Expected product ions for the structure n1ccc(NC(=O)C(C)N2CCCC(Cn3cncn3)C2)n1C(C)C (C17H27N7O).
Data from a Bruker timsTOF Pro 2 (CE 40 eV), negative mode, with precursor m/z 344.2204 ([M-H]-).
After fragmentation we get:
68.0253:48, 82.0408:100, 107.0503:9, 108.0214:6, 124.0887:4, 136.0525:21, 164.0828:6, 178.0959:8, 233.1395:16, 275.1879:8, 302.1763:38, 344.2210:21
